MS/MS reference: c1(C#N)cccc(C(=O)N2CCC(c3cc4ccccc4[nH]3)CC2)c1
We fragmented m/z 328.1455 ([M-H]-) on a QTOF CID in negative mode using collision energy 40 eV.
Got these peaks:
m/z 170.098, i 100, ann C12H12N-
m/z 102.036, i 21, ann C7H4N-
m/z 145.041, i 12, ann C8H5N2O-
m/z 155.074, i 11, ann C11H9N-
m/z 182.098, i 9, ann C13H12N-
m/z 142.066, i 5, ann C10H8N-
m/z 116.051, i 4, ann C8H6N-
m/z 197.108, i 2, ann C13H13N2-
